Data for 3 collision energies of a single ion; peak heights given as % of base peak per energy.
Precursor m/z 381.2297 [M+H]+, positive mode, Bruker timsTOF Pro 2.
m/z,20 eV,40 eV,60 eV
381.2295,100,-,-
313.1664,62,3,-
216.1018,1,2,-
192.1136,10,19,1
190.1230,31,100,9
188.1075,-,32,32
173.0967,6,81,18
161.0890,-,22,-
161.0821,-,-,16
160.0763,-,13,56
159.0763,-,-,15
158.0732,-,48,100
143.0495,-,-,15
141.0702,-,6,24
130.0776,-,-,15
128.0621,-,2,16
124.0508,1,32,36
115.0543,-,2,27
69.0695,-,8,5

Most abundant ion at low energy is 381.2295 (C22H29N4O2+); at high energy it is 158.0732 (C9H8N3+).
Which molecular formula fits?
C22H28N4O2
Enter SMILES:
COc1ccc2c(c1)C1(CC1)CN(C(=O)Nc1cc(C)n(C(C)C3CC3)n1)C2
